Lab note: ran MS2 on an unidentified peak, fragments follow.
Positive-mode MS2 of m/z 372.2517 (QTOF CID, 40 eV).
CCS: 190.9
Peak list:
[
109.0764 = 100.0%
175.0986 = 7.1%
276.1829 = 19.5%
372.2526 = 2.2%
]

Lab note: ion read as [M+H]+, so M = 372.2517 - 1.0073 = 371.2444 Da.
Mass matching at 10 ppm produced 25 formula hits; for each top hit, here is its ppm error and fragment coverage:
C19H29N7O +2.9 ppm, 100%
C19H37N3S2 +4.1 ppm, 94%
C18H33N3O5 +6.5 ppm, 100%
Equal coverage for C19H29N7O and C18H33N3O5 in the MS/MS; the formula we report is C19H29N7O (+2.9 ppm, RDBE 9).
Product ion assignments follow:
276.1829 C14H22N5O+, loss of C5H8N2
175.0986 C9H11N4+, loss of C10H19N3O
109.0764 C6H9N2+, loss of C13H21N5O
Each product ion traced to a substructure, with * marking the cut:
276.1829 *CNC1CCN(c2nc(C(=O)N(C)C)nc(C)c2C)C1
109.0764 *Cc1nc(C)cn1C
Hence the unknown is Cc1cn(C)c(CNC2CCN(c3nc(C(=O)N(C)C)nc(C)c3C)C2)n1, corresponding to C19H29N7O.
